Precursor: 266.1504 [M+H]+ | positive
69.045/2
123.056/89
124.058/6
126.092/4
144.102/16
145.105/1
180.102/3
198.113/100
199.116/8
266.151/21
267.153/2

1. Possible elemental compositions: C13H19N3O3 (+1.8 ppm), C10H20FN3O4 (-2.5 ppm), C11H24NO4P (-4.4 ppm), C12H24ClNO3 (-5.1 ppm); 10 CHNOPSFCl formulas within 10 ppm
2. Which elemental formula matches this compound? C13H19N3O3
3. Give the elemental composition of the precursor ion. C13H20N3O3+
4. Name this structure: rac-(2R,4R)-2-methyl-1-[3-(1H-pyrazol-1-yl)propanoyl]piperidine-4-carboxylic acid
5. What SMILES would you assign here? CC1CC(C(=O)O)CCN1C(=O)CCn1cccn1
6. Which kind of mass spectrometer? Bruker timsTOF Pro 2
7. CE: 20 eV
8. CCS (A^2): 161.6
